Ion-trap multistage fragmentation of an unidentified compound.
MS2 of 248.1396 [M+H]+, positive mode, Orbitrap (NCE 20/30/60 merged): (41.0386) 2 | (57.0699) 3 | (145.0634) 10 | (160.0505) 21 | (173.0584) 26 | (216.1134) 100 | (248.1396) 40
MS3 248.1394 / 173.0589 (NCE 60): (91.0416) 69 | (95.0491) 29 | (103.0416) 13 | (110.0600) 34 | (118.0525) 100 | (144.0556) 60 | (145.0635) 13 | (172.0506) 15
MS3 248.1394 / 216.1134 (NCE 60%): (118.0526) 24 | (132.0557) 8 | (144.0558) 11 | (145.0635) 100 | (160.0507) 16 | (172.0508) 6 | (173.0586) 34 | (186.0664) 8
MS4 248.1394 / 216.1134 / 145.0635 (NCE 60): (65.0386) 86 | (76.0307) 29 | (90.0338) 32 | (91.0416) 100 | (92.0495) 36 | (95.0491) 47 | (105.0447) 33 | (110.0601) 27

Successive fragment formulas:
C13H18N3O2+, minus CH4O gives C12H14N3O+, minus C4H7O gives C8H7N3+
Question: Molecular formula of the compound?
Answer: C13H17N3O2
Question: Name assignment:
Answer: Parbendazole
Question: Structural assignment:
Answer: CCCCc1ccc2nc(NC(=O)OC)[nH]c2c1
